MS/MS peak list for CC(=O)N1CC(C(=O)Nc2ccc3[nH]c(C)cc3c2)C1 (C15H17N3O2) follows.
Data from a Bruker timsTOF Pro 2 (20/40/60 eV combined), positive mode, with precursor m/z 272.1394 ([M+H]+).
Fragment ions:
147.092 : 13 "C9H11N2+"; 159.092 : 39 "C10H11N2+"; 183.092 : 22 "C12H11N2+"; 199.086 : 13 "C12H11N2O+";
201.103 : 100 "C12H13N2O+"; 213.103 : 75 "C13H13N2O+"; 230.129 : 43 "C13H16N3O+"; 272.140 : 14 "C15H18N3O2+"
CCS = 162.1
